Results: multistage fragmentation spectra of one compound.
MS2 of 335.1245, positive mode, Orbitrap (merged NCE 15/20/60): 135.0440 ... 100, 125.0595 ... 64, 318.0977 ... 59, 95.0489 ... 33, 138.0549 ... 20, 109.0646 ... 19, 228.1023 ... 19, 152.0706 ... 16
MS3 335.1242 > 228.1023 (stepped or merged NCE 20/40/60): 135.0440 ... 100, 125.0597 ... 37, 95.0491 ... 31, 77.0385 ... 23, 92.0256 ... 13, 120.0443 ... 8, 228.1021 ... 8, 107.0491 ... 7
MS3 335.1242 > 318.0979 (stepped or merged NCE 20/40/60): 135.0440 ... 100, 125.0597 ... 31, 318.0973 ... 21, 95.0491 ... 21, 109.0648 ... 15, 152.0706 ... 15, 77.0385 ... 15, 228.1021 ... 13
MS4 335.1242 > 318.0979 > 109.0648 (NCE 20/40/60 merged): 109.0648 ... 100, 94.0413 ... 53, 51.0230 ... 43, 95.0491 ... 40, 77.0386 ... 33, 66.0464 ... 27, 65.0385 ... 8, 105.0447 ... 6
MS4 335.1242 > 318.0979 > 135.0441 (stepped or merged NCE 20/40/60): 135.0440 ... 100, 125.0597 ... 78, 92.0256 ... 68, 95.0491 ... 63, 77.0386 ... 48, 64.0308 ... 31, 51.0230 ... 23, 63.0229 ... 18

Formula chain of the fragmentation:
C16H19N2O6+ -(C2H5NO4)-> C14H14NO2+
C16H19N2O6+ -(H3N)-> C16H16NO6+ -(C9H7NO5)-> C7H9O+
C16H19N2O6+ -(H3N)-> C16H16NO6+ -(C8H9NO4)-> C8H7O2+
Precursor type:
[M+H]+
From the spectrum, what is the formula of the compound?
C16H18N2O6
What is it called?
(1S,2S,4S,5R,6S)-2-amino-4-((3-methoxybenzene-1-carbonyl)amino)bicyclo(3.1.0)hexane-2,6-dicarboxylic acid
Enter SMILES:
COc1cccc(C(=O)NC2CC(N)(C(=O)O)C3C(C(=O)O)C23)c1
